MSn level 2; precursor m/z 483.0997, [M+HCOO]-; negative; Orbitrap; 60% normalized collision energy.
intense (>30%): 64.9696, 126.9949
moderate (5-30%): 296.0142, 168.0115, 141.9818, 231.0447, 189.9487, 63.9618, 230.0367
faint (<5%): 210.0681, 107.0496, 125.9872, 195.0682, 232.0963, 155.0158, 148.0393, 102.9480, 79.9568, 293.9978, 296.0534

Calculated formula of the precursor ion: C21H24ClN2O7S-
Annotate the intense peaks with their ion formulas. 296.0142 C13H11ClNO3S-; 210.0681 C11H13ClNO-; 64.9696 HO2S-; 63.9618 O2S-
Which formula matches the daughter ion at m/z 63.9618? O2S-
Elemental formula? C20H23ClN2O5S
Rings/DBs: 10
Which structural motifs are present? amide; sulfonamide; benzene ring; aryl chloride
Identify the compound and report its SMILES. O=C(COc1ccc(S(=O)(=O)NCc2ccccc2)cc1Cl)NCC1CCCO1
